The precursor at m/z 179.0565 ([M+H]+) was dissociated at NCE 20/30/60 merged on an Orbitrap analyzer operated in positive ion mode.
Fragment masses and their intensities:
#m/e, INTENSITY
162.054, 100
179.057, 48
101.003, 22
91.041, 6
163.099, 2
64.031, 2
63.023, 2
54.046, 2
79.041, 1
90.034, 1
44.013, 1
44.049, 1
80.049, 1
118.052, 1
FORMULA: C7H6N4O2
SMILES: c12ccccc1[n+]([O-])nc(N)[n+]2[O-]
NAME: Tirapazamine
